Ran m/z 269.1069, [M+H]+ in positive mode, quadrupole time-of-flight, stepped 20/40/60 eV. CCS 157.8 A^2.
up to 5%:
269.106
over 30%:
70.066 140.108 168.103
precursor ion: C11H17N4O2S+
formula: C11H16N4O2S
groups: amide; pyrrolidine
name: 1-(2-methylpropanoyl)-N-(1,3,4-thiadiazol-2-yl)pyrrolidine-2-carboxamide
smiles: CC(C)C(=O)N1CCCC1C(=O)Nc1nncs1
